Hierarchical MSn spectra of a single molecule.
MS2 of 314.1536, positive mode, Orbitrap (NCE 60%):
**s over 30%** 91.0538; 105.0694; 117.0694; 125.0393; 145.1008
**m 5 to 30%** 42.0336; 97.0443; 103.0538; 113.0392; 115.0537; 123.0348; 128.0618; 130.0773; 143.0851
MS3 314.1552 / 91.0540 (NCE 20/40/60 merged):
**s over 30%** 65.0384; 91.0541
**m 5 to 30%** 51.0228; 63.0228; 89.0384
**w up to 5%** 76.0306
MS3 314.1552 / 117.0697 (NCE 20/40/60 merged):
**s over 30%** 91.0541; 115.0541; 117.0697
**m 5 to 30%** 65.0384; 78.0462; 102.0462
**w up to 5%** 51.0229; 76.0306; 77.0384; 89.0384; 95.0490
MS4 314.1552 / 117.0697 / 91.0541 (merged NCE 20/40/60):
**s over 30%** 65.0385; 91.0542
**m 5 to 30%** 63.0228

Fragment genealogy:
C19H21FNO2+, minus C12H14FNO2 gives C7H7+
C19H21FNO2+, minus C10H12FNO2 gives C9H9+, minus C2H2 gives C7H7+
{"adduct": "[M+H-H2O]+", "formula": "C19H22FNO3", "smiles": "c1cccc(CCC(C)(O)CNC(=O)COc2ccc(F)cc2)c1"}
